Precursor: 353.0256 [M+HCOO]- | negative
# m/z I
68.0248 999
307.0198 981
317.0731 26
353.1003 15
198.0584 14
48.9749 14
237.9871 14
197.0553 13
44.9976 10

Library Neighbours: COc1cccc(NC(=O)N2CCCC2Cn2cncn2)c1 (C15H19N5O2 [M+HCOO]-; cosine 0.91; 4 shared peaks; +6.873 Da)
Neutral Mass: 308.0273
Formula: C12H13BrN4O
Smiles: C(=O)(CC(C)n1cncn1)Nc1ccc(Br)cc1
Instrument: Orbitrap ID-X
Collision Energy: merged NCE 15/20/60
